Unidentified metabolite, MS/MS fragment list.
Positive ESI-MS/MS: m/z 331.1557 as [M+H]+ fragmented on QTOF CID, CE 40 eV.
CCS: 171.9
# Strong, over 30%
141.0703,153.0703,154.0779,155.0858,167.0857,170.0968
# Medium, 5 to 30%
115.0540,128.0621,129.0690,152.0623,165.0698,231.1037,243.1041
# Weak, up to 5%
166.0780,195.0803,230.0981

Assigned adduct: [M+H]+. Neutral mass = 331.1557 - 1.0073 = 330.1484 Da.
Mass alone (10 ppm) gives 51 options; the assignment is C20H18N4O, error +1.1 ppm, RDBE 14.
Fragment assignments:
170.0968 C12H12N+, loss of C8H7N3O
155.0858 C12H11+, loss of C8H8N4O
154.0779 C12H10+, loss of C8H9N4O
153.0703 C12H9+, loss of C8H10N4O
152.0623 C12H8+, loss of C8H11N4O
141.0703 C11H9+, loss of C9H10N4O
129.0690 C10H9+, loss of C10H10N4O
Cleavage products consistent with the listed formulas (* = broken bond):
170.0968 *NCCc1cccc2ccccc12
155.0858 *CCc1cccc2ccccc12
154.0779 *CCc1cccc2ccccc12
153.0703 *CCc1cccc2ccccc12
Everything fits 2-(1H-1,2,3-benzotriazol-1-yl)-N-[2-(naphthalen-1-yl)ethyl]acetamide, C20H18N4O, SMILES O=C(Cn1nnc2ccccc21)NCCc1cccc2ccccc12.
